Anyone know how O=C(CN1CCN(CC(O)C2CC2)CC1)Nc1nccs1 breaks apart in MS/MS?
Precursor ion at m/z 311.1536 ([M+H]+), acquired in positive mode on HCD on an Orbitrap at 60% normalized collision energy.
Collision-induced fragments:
strong: 58.0650 [C3H8N+] 70.0650 [C4H8N+] 97.0759 [C5H9N2+] 98.0837 [C5H10N2+] 183.1493 [C10H19N2O+] | medium: 56.0494 [C3H6N+] 82.0650 [C5H8N+] 108.0807 [C7H10N+] 111.0916 [C6H11N2+] 122.0964 [C8H12N+] 126.0913 [C7H12NO+] 165.1389 [C10H17N2+]
